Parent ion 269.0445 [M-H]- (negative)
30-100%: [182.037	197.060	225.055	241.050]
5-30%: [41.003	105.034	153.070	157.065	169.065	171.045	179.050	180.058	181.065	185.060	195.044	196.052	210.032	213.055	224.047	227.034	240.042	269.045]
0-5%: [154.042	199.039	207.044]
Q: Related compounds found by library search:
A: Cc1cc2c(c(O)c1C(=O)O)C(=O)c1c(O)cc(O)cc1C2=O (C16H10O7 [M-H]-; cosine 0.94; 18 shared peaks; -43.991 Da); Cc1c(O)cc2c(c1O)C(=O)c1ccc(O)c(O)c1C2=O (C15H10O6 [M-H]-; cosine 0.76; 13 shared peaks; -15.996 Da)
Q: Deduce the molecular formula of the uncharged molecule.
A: C15H10O5
Q: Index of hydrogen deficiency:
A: 11
Q: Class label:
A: Anthraquinones
Q: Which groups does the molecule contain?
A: ketone, phenol, benzene ring
Q: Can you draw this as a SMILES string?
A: Cc1cc(O)c2c(c1)C(=O)c1cc(O)cc(O)c1C2=O
Q: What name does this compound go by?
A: emodin
Q: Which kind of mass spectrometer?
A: Orbitrap ID-X
Q: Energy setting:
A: NCE 60%
